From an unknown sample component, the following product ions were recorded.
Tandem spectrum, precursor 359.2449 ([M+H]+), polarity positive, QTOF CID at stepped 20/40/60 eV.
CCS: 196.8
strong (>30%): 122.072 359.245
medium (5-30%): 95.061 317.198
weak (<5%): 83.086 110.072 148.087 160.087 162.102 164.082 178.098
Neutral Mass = 358.2369
Precursor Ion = C20H31N4O2+
Formula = C20H30N4O2
Smiles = Cc1cc(N2CC3(CN(C(=O)C4(C)CC(C)C4)CC(C)(C)O3)C2)ncn1
Name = 8-(1,3-dimethylcyclobutanecarbonyl)-6,6-dimethyl-2-(6-methylpyrimidin-4-yl)-5-oxa-2,8-diazaspiro[3.5]nonane
